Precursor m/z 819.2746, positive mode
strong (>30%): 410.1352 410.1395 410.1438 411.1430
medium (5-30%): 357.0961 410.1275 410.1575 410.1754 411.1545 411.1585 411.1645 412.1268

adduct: [2M+H]+
formula: C19H19N7O2S
fragments: 410.1395 C19H20N7O2S+
instrument: Bruker timsTOF Pro 2
collision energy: 60 eV
ccs: 264.9
